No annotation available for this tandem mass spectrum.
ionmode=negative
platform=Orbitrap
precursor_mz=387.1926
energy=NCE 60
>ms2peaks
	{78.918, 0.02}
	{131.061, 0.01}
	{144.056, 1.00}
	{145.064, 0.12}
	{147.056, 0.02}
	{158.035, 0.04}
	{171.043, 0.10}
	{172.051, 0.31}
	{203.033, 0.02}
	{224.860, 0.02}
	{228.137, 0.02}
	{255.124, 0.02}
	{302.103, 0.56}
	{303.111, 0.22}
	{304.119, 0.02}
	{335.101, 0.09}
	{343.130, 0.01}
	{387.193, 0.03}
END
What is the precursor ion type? [M-H]-. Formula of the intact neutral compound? C22H24N6O. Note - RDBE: 14. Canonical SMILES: CC1CCCN1Cc1nc2ccc(NC(=O)c3ccc4c(cnn4C)c3)cc2[nH]1.
